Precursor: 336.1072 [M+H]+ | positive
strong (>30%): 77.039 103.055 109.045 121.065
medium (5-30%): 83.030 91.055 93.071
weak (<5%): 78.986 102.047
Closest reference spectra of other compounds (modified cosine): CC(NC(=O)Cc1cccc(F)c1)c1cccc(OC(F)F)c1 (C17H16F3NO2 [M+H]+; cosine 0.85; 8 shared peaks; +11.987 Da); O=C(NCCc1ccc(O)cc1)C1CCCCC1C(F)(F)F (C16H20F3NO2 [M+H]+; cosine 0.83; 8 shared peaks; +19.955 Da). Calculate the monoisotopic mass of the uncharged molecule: 335.0991. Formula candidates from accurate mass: C17H18FNO3S (+2.3 ppm), C14H17ClF3N3O (-3.9 ppm), C17H21NO2S2 (-4.3 ppm); 71 CHNOPSFCl formulas within 10 ppm. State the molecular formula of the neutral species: C17H18FNO3S. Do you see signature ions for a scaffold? 109.045 = fluorobenzyl. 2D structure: CC(NC(=O)Cc1cccc(F)c1)c1ccc(S(C)(=O)=O)cc1. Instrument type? Bruker timsTOF Pro 2. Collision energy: 60 eV. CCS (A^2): 185.6.
